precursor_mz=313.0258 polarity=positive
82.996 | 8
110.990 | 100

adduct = [M+H]+
formula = C13H7F3N2O2S
smiles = c1(-c2nc(-c3cc(OC(F)F)ccc3F)no2)ccsc1
instrument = Bruker timsTOF Pro 2
collision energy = 40 eV
ccs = 163.1
